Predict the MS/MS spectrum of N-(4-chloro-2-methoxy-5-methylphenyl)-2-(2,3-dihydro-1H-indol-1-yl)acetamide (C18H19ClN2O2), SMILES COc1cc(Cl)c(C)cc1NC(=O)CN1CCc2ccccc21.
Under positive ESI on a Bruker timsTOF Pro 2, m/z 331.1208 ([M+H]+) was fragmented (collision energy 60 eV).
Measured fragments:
peak(77.039, 81) <C6H5+>; peak(79.054, 71) <C6H7+>; peak(90.046, 32) <C7H6+>; peak(91.054, 36) <C7H7+>; peak(103.055, 58) <C8H7+>; peak(105.070, 172) <C8H9+>; peak(115.055, 204) <C9H7+>; peak(117.058, 685) <C8H7N+>; peak(119.071, 26) <C8H9N+>; peak(130.065, 139) <C9H8N+>; peak(131.073, 94) <C9H9N+>; peak(132.081, 1000) <C9H10N+>.
CCS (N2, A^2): 184.8
